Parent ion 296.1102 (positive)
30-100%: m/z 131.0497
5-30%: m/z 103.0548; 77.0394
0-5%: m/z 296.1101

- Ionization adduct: [M+H]+
- Which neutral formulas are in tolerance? C12H16F3NO4 (-0.7 ppm), C10H19ClFN5S (-1.5 ppm), C15H15F2NO3 (+3.1 ppm), C9H17N3O8 (+4.6 ppm), C8H12F3N7O2 (+8.4 ppm); 32 CHNOPSFCl formulas within 10 ppm
- What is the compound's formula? C15H15F2NO3
- SMILES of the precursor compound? C(c1coc2ccccc12)N1CCC(C(=O)O)C(F)(F)C1
- Instrument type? Bruker timsTOF Pro 2
- Energy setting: 20/40/60 eV combined
- CCS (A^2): 162.6
